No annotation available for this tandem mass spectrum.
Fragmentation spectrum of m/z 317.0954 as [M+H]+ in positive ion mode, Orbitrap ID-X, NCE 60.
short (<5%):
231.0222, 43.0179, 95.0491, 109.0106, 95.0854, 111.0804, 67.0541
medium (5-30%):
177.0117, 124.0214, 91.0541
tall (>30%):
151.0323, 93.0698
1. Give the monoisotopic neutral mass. 316.0882
2. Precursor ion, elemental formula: C16H17N2O3S+
3. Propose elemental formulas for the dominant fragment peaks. 231.0222 C11H7N2O2S+, 177.0117 C8H5N2OS+, 151.0323 C7H7N2S+, 93.0698 C7H9+, 91.0541 C7H7+
4. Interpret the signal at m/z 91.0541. C7H7+
5. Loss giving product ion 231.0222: C5H10O
6. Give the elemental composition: C16H16N2O3S
7. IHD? 10
8. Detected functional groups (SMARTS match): carboxylic acid; amide; benzene ring; thiazole
9. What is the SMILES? CC1=CCC(C(=O)O)C(C(=O)Nc2nc3ccccc3s2)C1
